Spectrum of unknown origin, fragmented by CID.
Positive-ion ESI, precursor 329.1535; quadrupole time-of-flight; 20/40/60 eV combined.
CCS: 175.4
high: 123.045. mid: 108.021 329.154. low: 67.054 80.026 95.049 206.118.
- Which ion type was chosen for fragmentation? [M+H]+
- Which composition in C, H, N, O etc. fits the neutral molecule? C15H24N2O4S
- Putative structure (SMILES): c1cc(C(=O)N2CCC(NS(=O)(=O)CCC)CC2)c(CC)o1
